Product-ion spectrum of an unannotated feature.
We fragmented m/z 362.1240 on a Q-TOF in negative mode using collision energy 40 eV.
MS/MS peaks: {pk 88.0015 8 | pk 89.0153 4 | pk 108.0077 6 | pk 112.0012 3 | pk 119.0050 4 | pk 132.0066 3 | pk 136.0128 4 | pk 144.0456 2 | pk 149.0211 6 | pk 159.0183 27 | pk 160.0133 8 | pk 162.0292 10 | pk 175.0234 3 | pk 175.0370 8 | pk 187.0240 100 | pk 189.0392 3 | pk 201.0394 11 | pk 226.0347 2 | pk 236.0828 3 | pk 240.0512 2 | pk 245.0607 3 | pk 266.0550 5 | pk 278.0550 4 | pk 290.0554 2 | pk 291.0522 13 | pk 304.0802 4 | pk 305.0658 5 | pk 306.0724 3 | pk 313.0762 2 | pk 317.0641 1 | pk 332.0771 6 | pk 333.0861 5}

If [M-H]- is correct, the neutral compound is 362.1240 + 1.0073 = 363.1313 Da.
Accurate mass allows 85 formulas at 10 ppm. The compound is C17H16F3N5O (+1.6 ppm, 11 rings plus double bonds).
Explaining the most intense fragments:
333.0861 C15H10F3N5O-, loss of C2H5
332.0771 C15H9F3N5O-, loss of C2H6
305.0658 C14H8F3N4O-, loss of C3H7N
304.0802 C14H9F3N5-, loss of C3H6O
201.0394 C7H4F3N4-, loss of C10H11NO
187.0240 C6H2F3N4-, loss of C11H13NO
Candidate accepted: CCOc1cccc(C2CC2Nc2ccc3nnc(C(F)(F)F)n3n2)c1, C17H16F3N5O.
